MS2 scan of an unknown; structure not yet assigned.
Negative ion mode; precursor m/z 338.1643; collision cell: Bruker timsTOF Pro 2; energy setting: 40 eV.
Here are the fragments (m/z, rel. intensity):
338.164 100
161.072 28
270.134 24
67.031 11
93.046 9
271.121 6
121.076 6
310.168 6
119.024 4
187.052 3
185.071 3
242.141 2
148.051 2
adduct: [M-H]-
neutral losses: CO (carbon monoxide) to 310.168
formula: C18H21N5O2
smiles: O=C(Nc1cc(C(=O)N2CCC(n3ccnc3)CC2)ccn1)C1CC1
name: N-{4-[4-(1H-imidazol-1-yl)piperidine-1-carbonyl]pyridin-2-yl}cyclopropanecarboxamide
